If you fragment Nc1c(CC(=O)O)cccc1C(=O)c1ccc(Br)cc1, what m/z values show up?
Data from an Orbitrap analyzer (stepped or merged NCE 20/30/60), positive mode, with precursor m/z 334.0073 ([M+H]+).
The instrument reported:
MINOR (<5%): m/z 95.0491, 172.9599
MODERATE (5-30%): m/z 315.9969, 180.0810, 182.9441, 208.0760, 104.0495, 334.0074, 181.0888, 160.0393
MAJOR (>30%): m/z 288.0020, 132.0444, 209.0837, 150.0550
